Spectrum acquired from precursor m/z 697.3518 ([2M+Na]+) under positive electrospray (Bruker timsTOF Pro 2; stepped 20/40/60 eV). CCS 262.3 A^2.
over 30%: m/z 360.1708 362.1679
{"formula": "C19H28ClNO2"}
